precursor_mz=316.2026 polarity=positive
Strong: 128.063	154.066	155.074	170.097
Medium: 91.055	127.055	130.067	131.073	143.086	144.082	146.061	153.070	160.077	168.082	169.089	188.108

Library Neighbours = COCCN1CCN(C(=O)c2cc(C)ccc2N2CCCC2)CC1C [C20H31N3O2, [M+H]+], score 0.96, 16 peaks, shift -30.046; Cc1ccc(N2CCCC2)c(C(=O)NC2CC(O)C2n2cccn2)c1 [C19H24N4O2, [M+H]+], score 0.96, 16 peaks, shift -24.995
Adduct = [M+H]+
Candidate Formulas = C11H25N9S (-0.1 ppm), C10H27ClFN7O (+1.1 ppm), C18H25N3O2 (+2.1 ppm); 18 CHNOPSFCl formulas within 10 ppm
Formula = C18H25N3O2
Fragments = 170.097 C12H12N+, 168.082 C12H10N+, 155.074 C11H9N+, 154.066 C11H8N+, 144.082 C10H10N+, 130.067 C9H8N+, 128.063 C10H8+, 91.055 C7H7+
Smiles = Cc1ccc(N2CCCC2)c(C(=O)NC2CCC(=O)N(C)C2)c1
Instrument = Bruker timsTOF Pro 2
Collision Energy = 60 eV
Ccs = 180.7
